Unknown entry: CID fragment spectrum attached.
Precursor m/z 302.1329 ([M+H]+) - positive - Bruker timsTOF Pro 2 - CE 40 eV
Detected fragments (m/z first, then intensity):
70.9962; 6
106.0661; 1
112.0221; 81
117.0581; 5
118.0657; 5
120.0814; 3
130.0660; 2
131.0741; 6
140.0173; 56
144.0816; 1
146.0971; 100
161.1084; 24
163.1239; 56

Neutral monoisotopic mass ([M+H]+): 302.1329 - 1.0073 = 301.1256 Da
33 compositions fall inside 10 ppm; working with C16H19N3OS (+2.5 ppm; RDBE 9).
Assign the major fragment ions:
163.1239 C10H15N2+, loss of C6H5NOS
161.1084 C10H13N2+, loss of C6H7NOS
146.0971 C10H12N+, loss of C6H8N2OS
140.0173 C6H6NOS+, loss of C10H14N2
112.0221 C5H6NS+, loss of C11H14N2O
Give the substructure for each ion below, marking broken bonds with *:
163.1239 *N1CCC(c2ccccn2)CC1
161.1084 *N1CCC(c2ccccn2)CC1
146.0971 *CCC(CC*)c1ccccn1
140.0173 *C(=O)Cc1csc(C)n1
Note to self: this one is Cc1nc(CC(=O)N2CCC(c3ccccn3)CC2)cs1, C16H19N3OS.
